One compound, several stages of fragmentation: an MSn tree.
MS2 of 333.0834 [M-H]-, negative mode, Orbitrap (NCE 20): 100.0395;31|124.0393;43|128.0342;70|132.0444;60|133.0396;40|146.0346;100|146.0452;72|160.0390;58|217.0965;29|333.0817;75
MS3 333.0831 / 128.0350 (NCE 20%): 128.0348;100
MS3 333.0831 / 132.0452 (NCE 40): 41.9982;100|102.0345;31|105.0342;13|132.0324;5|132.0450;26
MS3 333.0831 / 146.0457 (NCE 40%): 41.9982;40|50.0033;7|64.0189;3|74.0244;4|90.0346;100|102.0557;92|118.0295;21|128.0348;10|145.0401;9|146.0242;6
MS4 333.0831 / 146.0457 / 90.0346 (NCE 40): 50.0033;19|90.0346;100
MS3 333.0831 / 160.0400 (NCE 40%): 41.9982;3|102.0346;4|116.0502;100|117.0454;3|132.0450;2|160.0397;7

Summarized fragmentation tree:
C14H13N4O6-, minus C9H7N3O3 gives C5H6NO3-
C14H13N4O6-, minus C9H5N3O2 gives C5H8NO4-
Q: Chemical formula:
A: C14H14N4O6
Q: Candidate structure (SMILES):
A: O=C(O)CCC(NC(=O)Cn1nnc2ccccc2c1=O)C(=O)O
